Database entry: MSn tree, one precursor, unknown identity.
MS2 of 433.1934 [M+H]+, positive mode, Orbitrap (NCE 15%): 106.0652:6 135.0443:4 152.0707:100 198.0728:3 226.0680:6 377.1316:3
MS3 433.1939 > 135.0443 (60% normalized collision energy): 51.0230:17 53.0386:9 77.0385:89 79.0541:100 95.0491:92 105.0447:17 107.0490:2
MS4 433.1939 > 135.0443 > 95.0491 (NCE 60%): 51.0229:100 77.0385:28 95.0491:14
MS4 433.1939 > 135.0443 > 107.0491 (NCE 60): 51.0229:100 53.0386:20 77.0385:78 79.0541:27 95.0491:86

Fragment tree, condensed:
C23H27F2N2O4+ -(C15H20F2N2O2)-> C8H7O2+ -(C2O)-> C6H7O+
C23H27F2N2O4+ -(C15H20F2N2O2)-> C8H7O2+ -(CO)-> C7H7O+
1. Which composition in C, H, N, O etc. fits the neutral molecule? C23H26F2N2O4
2. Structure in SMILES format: c1c(F)cc(F)cc1CC(=O)NC(C)C(=O)NC(C(=O)OC(C)(C)C)c1ccccc1
3. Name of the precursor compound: dapt
